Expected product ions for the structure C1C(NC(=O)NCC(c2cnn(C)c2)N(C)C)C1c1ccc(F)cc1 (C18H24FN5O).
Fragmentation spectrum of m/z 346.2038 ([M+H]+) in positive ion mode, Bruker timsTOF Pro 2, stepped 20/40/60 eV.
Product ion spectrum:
95.061	31
109.045	60
115.055	24
124.087	91
135.061	50
150.067	33
152.088	100
301.146	76
Ion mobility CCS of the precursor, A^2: 187.1
